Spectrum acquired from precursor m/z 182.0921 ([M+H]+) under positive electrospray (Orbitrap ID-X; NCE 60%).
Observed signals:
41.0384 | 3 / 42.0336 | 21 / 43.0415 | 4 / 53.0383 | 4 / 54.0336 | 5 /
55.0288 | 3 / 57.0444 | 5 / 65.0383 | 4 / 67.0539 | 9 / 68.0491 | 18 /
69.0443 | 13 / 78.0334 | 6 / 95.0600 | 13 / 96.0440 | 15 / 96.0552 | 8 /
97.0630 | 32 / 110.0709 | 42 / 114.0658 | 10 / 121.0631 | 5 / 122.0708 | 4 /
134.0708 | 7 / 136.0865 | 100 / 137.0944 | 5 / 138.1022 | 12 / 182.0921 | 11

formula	C8H11N3O2
smiles	Cc1nc2n(n1)CC(C(=O)O)CC2
